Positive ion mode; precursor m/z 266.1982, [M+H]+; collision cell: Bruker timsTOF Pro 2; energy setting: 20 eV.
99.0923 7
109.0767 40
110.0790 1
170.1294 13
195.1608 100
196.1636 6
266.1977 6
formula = C13H23N5O
precursor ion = C13H24N5O+
smiles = C1CN(C(=O)NCC)CCN1Cc1nccn1CC
